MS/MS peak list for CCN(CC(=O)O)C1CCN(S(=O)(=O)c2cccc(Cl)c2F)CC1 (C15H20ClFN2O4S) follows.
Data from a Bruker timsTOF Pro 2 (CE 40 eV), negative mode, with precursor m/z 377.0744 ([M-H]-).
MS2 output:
111.0011 (2, C6H4Cl-), 128.9915 (87, C6H3ClF-), 151.9895 (7), 174.9622 (43), 187.9571 (23, C6H3ClNO2S-), 192.9528 (100, C6H3ClFO2S-), 207.9640 (57, C6H4ClFNO2S-), 313.0798 (4)
CCS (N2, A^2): 179.4
